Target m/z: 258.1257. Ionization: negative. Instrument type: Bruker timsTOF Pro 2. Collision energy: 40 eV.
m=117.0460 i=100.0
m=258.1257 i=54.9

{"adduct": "[M-H]-", "candidate_formulas": "C11H18FN3O3 (-0.9 ppm), C14H17N3O2 (+3.5 ppm), C8H19F2N3O4 (-5.3 ppm), C9H17F4N3O (+8.5 ppm); 13 CHNOPSFCl formulas within 10 ppm", "formula": "C14H17N3O2", "fragments": "117.0460 C7H5N2-", "groups": "amide, alcohol, benzene ring, imidazole", "smiles": "O=C(NC1CCC(O)CC1)c1ccc2[nH]cnc2c1"}
